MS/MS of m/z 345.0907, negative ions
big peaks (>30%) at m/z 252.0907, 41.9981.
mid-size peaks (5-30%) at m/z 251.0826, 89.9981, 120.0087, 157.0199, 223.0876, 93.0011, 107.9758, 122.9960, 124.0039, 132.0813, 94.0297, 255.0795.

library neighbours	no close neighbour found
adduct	[M-H]-
formula	C17H18N2O4S
diagnostic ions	41.9981 = cyanate
smiles	CCS(=O)(=O)c1c[nH]c(=O)c(C(=O)N2CCCc3ccccc32)c1
instrument	Orbitrap ID-X
collision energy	60% (normalized)
